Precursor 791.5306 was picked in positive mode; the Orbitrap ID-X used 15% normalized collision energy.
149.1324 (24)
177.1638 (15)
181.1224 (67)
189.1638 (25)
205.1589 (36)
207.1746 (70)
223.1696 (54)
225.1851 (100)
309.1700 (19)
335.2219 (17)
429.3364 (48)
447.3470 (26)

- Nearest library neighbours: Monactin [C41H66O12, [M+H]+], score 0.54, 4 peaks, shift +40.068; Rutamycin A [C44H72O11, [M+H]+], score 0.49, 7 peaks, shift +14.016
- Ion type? [M+H]+
- what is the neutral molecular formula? C45H74O11
- formula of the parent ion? C45H75O11+
- Assigned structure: CCC1C=CC=CCC(C)C(O)C(C)(O)C(=O)C(C)C(O)C(C)C(=O)C(C)C(O)C(C)C=CC(=O)OC2C(C)C(CC1)OC1(CCC(C)C(CC(C)O)O1)C2C
- Compound: Oligomycin A
